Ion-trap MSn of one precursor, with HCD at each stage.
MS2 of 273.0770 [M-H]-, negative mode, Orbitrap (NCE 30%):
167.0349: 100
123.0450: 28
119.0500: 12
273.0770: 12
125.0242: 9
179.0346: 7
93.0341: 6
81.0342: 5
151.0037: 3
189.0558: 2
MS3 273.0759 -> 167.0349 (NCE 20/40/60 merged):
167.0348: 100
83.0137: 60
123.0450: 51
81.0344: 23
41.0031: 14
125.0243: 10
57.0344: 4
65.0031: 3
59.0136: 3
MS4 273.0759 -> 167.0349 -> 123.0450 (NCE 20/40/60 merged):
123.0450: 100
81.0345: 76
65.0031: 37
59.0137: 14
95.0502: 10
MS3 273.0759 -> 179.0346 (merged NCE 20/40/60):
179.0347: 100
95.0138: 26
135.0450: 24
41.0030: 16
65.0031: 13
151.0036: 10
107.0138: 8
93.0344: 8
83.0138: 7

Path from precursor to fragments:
C15H13O5- -(C7H6O)-> C8H7O4- -(CO2)-> C7H7O2-
C15H13O5- -(C6H6O)-> C9H7O4-
- Assigned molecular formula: C15H14O5
- To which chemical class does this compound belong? Phenylpropanoids and polyketides > Linear 1,3-diarylpropanoids > Chalcones and dihydrochalcones
- Any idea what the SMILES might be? O=C(CCc1ccc(O)cc1)c1c(O)cc(O)cc1O
- Known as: phloretin
